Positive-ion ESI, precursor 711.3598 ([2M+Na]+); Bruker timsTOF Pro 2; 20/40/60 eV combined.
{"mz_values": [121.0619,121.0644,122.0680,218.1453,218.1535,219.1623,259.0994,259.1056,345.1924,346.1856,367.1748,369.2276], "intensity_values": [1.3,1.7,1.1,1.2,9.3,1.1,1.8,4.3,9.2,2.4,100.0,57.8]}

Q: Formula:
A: C18H24N4O3
Q: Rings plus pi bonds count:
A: 9
Q: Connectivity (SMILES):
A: c1cc(C)cc(NC(=O)CN(C)C(=O)C2CC(=O)N(CC3CC3)C2)n1
